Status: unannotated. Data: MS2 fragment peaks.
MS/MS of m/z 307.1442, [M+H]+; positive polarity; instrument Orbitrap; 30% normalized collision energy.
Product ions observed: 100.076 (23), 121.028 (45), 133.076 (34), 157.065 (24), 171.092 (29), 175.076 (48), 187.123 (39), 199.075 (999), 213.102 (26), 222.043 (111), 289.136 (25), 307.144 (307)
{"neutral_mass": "306.1368", "precursor_ion": "C19H19N2O2+", "fragments": "199.075 C13H11O2+; 187.123 C12H15N2+; 133.076 C8H9N2+; 121.028 C7H5O2+", "formula": "C19H18N2O2", "rdbe": "12", "groups": "ketone, aniline nitrogen, benzene ring", "smiles": "c1cccc(N)c1NC1=C2C(=O)c3ccccc3OC2CCC1"}
